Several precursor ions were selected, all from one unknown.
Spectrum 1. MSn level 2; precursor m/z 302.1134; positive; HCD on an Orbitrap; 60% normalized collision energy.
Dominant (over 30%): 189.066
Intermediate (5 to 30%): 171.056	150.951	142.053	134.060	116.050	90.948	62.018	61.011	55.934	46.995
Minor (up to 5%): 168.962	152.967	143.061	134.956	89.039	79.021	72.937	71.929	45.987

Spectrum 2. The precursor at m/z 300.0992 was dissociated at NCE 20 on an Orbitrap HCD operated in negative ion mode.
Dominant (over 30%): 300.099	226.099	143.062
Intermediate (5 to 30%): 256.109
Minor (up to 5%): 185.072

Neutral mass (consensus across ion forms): 301.1061 from 302.1134 as [M+H]+, 301.1065 from 300.0992 as [M-H]-
FORMULA: C15H15N3O4
FRAGMENTS: from the [M-H]- precursor, 256.109 C14H14N3O2-; 226.099 C13H12N3O-; 143.062 C9H7N2-
SMILES: O=C(NC1(C(=O)O)CCOC1)c1ccn(-c2ccccc2)n1
